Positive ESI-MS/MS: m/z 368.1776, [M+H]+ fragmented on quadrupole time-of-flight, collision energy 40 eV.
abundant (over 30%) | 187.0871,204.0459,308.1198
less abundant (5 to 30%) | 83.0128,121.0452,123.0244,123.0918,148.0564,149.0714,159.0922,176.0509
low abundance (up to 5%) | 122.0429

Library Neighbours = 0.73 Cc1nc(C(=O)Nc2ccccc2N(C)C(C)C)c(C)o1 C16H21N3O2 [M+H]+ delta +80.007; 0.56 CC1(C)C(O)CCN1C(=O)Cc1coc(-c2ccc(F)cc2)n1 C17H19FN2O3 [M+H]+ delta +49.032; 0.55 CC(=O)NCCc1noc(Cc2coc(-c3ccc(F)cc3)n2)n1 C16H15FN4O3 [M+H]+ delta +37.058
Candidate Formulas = C10H25ClF3N7O2 (-1.9 ppm), C21H22FN3O2 (+2.0 ppm), C13H29N5O3S2 (-2.3 ppm); 59 CHNOPSFCl formulas within 10 ppm
Formula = C21H22FN3O2
Fragments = 308.1198 C18H15FN3O+, 204.0459 C11H7FNO2+, 187.0871 C11H11N2O+, 159.0922 C10H11N2+, 149.0714 C8H9N2O+
Smiles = N(C)(c1ccccc1NC(=O)Cc1coc(-c2ccc(F)cc2)n1)C(C)C
